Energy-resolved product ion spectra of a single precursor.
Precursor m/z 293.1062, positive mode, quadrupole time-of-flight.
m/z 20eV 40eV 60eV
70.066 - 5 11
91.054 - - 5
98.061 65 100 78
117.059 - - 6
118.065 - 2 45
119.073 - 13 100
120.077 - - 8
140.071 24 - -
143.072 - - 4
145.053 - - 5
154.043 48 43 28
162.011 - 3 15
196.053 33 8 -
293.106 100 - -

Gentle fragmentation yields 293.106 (C15H18ClN2O2+) as the main ion, while stronger fragmentation makes 119.073 (C8H9N+) the main ion.
adduct: [M+H]+
fragments: 196.053 C10H11ClNO+; 162.011 C9H5ClN+; 154.043 C8H9ClN+; 140.071 C7H10NO2+; 119.073 C8H9N+; 118.065 C8H8N+; 98.061 C5H8NO+; 70.066 C4H8N+
formula: C15H17ClN2O2
smiles: c12cc(Cl)ccc1CCN2C(=O)CC1CCCC(=O)N1
